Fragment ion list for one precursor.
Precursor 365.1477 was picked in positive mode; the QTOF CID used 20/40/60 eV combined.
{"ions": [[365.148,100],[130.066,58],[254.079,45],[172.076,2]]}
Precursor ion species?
[M+Na]+
Neutral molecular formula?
C19H22N2O4
Which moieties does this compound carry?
carboxylic acid, amide, benzene ring
Q: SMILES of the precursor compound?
CC(=O)N1C=Cc2ccccc2C1CC(=O)NC1(C(=O)O)CCCC1
